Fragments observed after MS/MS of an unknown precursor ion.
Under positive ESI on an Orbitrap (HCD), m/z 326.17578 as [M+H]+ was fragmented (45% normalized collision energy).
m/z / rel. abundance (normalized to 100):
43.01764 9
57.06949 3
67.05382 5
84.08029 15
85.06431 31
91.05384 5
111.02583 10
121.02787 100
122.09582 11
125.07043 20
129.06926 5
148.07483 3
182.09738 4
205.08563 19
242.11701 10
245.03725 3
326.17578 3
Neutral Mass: 325.1678
Precursor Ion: C20H24NO3+
Fragments: 242.11701 C15H16NO2+, 205.08563 C12H13O3+, 122.09582 C8H12N+, 121.02787 C7H5O2+, 91.05384 C7H7+, 85.06431 C5H9O+, 67.05382 C5H7+, 43.01764 C2H3O+
Diagnostic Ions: 57.06949 = butyl cation
Formula: C20H23NO3
Rdbe: 10
Groups: amide, benzene ring
Smiles: Cc1cccc(C)c1NC(=O)c1ccc(OCC2CCCO2)cc1
